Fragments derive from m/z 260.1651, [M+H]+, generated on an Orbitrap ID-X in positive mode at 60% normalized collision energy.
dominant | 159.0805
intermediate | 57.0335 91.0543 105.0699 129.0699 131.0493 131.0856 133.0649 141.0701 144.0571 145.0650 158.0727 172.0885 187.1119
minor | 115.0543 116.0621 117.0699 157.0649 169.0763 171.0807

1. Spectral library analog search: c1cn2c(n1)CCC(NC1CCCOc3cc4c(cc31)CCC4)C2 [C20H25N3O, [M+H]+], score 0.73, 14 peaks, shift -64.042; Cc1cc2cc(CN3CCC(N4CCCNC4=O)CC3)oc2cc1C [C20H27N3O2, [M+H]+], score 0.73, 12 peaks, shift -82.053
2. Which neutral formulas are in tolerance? C9H21N7S (-0.4 ppm), C13H22FNO3 (-2.1 ppm), C16H21NO2 (+2.3 ppm); 4 CHNOPSFCl formulas within 5 ppm
3. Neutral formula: C16H21NO2
4. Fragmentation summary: 187.1119 C13H15O+; 172.0885 C12H12O+; 159.0805 C11H11O+; 158.0727 C11H10O+; 133.0649 C9H9O+
5. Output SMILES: C1COc2ccc3c(c21)C(CCNC(=O)CC)CC3
6. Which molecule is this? Ramelteon
